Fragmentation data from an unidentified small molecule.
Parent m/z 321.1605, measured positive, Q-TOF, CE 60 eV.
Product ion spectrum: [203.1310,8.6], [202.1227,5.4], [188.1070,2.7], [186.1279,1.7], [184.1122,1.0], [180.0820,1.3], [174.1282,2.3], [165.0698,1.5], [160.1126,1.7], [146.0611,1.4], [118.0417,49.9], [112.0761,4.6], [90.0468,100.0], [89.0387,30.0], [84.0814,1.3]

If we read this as [M+H]+, the neutral should be 321.1605 - 1.0073 = 320.1532 Da.
Got 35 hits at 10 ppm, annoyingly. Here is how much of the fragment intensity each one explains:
C11H22FN6O2P +2.0 ppm, 100%
C20H20N2O2 +2.3 ppm, 100%
C10H18F2N8O2 +3.6 ppm, 100%
C13H17FN8O +7.1 ppm, 100%
Equal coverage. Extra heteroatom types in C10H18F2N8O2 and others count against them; C20H20N2O2 stands (+2.3 ppm, RDBE 12).
Fragment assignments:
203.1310 C13H17NO+, loss of C7H4NO
202.1227 C13H16NO+, loss of C7H5NO
118.0417 C8H6O+, loss of C12H15N2O
112.0761 C6H10NO+, loss of C14H11NO
90.0468 C7H6+, loss of C13H15N2O2
89.0387 C7H5+, loss of C13H16N2O2
Our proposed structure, c1ccc(C#N)c(OCc2cccc(C(=O)N3CCCCC3)c2)c1, matches the formula C20H20N2O2.
